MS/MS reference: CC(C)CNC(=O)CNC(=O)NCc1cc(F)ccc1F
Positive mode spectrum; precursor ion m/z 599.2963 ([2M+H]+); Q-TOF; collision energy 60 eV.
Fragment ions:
mz,intensity,formula
131.1189,100,C6H15N2O+
157.0973,17,C7H13N2O2+
74.0979,8,C4H12N+
101.0349,6,C3H5N2O2+
227.0625,3,C10H9F2N2O2+
